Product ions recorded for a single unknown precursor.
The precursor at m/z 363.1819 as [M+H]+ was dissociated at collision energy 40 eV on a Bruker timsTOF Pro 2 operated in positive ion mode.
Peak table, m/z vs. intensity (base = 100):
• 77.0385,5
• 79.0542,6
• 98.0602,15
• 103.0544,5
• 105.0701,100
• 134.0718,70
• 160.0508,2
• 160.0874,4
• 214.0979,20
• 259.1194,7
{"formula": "C21H22N4O2", "smiles": "CC(c1ccccc1)n1c(NC(=O)C2CCCC(=O)N2)nc2ccccc21"}
